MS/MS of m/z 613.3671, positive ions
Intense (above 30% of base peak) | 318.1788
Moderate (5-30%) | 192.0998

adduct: [2M+Na]+
formula: C15H25N3O3
fragments: 318.1788 C15H25N3NaO3+; 192.0998 C9H15NNaO2+
groups: urea
smiles: CCc1noc(C)c1NC(=O)NCCCC1CCCCO1
instrument: Bruker timsTOF Pro 2
collision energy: 20/40/60 eV combined
ccs: 248.0
